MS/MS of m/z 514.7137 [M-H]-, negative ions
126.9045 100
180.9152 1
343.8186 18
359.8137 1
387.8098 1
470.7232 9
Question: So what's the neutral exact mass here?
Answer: 515.7216
Question: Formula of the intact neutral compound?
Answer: C7H3I3O3
Question: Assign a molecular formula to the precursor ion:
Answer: C7H2I3O3-
Question: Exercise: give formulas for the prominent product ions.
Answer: 470.7232 C6H2I3O-; 343.8186 C6H2I2O-; 126.9045 I-
Question: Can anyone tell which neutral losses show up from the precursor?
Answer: CO2 (carbon dioxide) to 470.7232
Question: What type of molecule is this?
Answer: Benzenoids > Benzene and substituted derivatives > Benzoic acids and derivatives
Question: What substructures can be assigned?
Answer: carboxylic acid, phenol, benzene ring
Question: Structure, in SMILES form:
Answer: O=C(O)c1c(I)cc(I)c(O)c1I
Question: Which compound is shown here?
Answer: 3-Hydroxy-2,4,6-triiodobenzoic acid
Question: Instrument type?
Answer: Orbitrap ID-X
Question: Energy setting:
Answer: NCE 30%
